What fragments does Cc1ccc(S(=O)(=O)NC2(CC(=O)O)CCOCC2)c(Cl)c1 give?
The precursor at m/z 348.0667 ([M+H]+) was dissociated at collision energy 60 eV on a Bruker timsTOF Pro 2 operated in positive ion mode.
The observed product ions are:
145.0153 -- 2
125.0151 -- 100 = C7H6Cl+
117.0699 -- 3
113.0152 -- 4 = C6H6Cl+
99.0002 -- 24
90.0465 -- 10 = C7H6+
89.0389 -- 39 = C7H5+
83.0495 -- 6 = C5H7O+
79.0560 -- 8
77.0393 -- 15 = C6H5+
71.0502 -- 7 = C4H7O+
Ion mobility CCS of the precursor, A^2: 179.5
